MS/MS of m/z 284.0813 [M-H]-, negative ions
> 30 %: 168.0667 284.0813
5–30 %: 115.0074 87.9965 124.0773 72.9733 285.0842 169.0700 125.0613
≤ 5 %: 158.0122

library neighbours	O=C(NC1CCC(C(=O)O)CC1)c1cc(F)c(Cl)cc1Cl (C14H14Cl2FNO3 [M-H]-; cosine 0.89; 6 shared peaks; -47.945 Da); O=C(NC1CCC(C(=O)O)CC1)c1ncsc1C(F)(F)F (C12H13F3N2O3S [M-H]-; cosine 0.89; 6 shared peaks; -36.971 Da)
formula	C12H16ClN3O3
rdbe	6
smiles	Cn1ncc(Cl)c1C(=O)NC1CCC(C(=O)O)CC1
instrument	Bruker timsTOF Pro 2
collision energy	stepped 20/40/60 eV
ccs	163.5
